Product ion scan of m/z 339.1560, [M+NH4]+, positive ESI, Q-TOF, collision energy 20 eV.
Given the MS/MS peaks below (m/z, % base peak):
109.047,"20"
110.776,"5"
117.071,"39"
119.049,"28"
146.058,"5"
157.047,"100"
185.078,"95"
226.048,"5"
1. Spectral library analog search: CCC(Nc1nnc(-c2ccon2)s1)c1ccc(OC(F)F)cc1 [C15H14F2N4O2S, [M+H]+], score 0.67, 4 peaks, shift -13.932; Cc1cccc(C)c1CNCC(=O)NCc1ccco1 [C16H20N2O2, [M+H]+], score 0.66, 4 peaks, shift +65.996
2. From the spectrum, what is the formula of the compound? C14H21F2NO3S
3. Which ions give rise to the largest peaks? 185.078 C10H11F2O+; 157.047 C8H7F2O+; 146.058 C9H8NO+
4. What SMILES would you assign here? CCCCS(=O)(=O)NC(CC)c1ccccc1OC(F)F
